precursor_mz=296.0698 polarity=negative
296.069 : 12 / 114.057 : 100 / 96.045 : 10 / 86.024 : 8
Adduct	[M-H]-
Neutral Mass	297.0768
Formula	C14H16ClNO4
Fragments	114.057 C5H8NO2-; 96.045 C5H6NO-; 86.024 C3H4NO2-
Groups	carboxylic acid, amide, methoxy, benzene ring, aryl chloride
Smiles	COc1ccc(CC(=O)NC2(C(=O)O)CCC2)c(Cl)c1
Instrument	Bruker timsTOF Pro 2
Collision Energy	stepped 20/40/60 eV
Ccs	174.8
